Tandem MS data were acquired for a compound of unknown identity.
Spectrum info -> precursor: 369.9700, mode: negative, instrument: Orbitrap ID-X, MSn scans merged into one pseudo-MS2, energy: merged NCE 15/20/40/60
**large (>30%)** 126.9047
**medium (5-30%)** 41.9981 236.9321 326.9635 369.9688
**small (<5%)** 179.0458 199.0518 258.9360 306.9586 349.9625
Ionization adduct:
[M-H]-
Molecule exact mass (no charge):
370.9778
Looking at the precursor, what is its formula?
C9H10FIN3O4-
Formula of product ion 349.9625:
C9H9IN3O4-
Hallmark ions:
126.9047 = iodide, 41.9981 = cyanate
Which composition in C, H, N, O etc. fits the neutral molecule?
C9H11FIN3O4
What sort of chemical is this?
Pyrimidine 2-deoxyribonucleosides
Groups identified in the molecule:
alcohol, pyrimidine
SMILES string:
C1(F)C(O)C(CO)OC1n1cc(I)c(N)nc1=O
Name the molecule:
Fiacitabine
